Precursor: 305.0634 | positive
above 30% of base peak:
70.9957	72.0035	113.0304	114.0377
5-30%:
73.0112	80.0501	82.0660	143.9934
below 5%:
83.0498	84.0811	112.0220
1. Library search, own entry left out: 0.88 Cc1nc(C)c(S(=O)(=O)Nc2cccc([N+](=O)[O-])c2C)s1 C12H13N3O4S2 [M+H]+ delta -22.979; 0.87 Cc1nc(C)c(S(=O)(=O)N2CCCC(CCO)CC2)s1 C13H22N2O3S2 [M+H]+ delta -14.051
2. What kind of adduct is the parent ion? [M+H]+
3. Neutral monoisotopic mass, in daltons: 304.0551
4. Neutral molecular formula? C11H16N2O4S2
5. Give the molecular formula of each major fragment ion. 114.0377 C5H8NS+; 113.0304 C5H7NS+; 82.0660 C5H8N+
6. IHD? 5
7. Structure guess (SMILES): Cc1nc(C)c(S(=O)(=O)N2CC(C)C(C(=O)O)C2)s1
8. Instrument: Bruker timsTOF Pro 2
9. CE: 60 eV
10. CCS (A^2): 161.3
